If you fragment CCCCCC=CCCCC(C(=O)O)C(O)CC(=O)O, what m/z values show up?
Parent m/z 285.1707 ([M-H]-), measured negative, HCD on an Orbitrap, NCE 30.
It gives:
223.1697 100
197.1544 20
87.0088 17
181.1597 17
43.0188 13
41.0032 6
59.0138 2
